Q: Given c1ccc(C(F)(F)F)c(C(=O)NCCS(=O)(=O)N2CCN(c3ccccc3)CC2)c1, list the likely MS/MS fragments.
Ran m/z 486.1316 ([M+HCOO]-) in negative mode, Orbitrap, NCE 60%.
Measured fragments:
SMALL PEAKS, 0-5%	159.0926
MID-SIZE PEAKS, 5-30%	44.9977, 106.0659, 120.0122, 225.0704
BIG PEAKS, 30-100%	63.9619, 64.9698
